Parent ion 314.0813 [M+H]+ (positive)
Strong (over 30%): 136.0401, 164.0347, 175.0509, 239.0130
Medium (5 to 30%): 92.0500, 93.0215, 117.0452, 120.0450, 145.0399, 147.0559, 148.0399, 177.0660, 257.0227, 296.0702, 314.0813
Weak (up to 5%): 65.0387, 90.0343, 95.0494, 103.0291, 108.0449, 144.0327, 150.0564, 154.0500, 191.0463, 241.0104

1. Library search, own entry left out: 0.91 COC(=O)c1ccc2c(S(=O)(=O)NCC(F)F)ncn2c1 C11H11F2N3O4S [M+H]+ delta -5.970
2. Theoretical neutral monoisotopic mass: 313.0732
3. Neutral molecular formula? C12H15N3O5S
4. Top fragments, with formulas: 296.0702 C12H14N3O4S+, 239.0130 C9H7N2O4S+, 177.0660 C9H9N2O2+, 175.0509 C9H7N2O2+, 147.0559 C8H7N2O+
5. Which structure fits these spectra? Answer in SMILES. COC(=O)c1ccc2c(S(=O)(=O)NCC(C)O)ncn2c1
6. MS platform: Bruker timsTOF Pro 2
7. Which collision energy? 20/40/60 eV combined
8. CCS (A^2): 168.3
